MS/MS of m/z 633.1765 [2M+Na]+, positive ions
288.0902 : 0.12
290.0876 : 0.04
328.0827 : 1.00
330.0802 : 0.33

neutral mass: 305.0931
formula: C15H16ClN3O2
smiles: Cc1c(Cl)c(C(=O)N2CCCc3cccc(O)c32)nn1C
instrument: Bruker timsTOF Pro 2
collision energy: 20/40/60 eV combined
ccs: 243.9
